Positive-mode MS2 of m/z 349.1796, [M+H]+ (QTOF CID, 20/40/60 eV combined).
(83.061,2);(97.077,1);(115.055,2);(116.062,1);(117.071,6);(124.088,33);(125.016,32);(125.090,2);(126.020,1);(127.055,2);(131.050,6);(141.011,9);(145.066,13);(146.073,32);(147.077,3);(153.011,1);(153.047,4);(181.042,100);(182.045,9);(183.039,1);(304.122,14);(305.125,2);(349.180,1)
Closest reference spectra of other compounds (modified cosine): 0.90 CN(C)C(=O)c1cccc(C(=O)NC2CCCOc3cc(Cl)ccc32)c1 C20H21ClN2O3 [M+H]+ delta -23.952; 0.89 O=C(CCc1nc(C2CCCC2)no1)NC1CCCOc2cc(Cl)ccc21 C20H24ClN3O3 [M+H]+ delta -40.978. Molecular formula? C18H25ClN4O. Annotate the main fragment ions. 181.042 C10H10ClO+, 125.016 C7H6Cl+, 124.088 C6H10N3+. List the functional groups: secondary amine; tertiary amine; benzene ring; pyrazole; aryl chloride. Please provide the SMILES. CN(C)C(CNC1CCCOc2cc(Cl)ccc21)c1cnn(C)c1.
